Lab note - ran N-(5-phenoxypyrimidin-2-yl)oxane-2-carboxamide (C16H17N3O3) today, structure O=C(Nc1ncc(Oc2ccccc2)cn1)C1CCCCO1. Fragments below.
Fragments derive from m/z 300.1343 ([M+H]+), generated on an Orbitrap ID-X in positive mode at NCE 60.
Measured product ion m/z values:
41.0384 ... 12
43.0177 ... 31
57.0696 ... 62
67.0539 ... 83
85.0645 ... 94
95.0477 ... 16
146.0599 ... 16
188.0820 ... 100
